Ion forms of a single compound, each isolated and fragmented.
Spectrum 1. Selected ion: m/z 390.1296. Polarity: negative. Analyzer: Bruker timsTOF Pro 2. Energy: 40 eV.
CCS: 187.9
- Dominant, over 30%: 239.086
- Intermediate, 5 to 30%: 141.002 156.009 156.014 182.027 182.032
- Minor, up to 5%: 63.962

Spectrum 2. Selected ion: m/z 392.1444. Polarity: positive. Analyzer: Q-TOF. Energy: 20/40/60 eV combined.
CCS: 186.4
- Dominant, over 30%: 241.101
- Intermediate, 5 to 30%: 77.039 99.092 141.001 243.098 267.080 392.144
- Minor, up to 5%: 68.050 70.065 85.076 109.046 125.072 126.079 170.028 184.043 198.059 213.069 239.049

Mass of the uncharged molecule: 391.1369 from 390.1296 as [M-H]-; 391.1371 from 392.1444 as [M+H]+.
Which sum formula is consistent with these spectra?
C19H22FN3O3S
Which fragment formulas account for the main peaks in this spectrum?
from the [M-H]- precursor, 239.086 C11H15N2O2S-; 182.027 C8H8NO2S-; 141.002 C6H5O2S-
Connectivity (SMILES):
O=C(NCc1cccc(F)c1)N1CCCN(S(=O)(=O)c2ccccc2)CC1
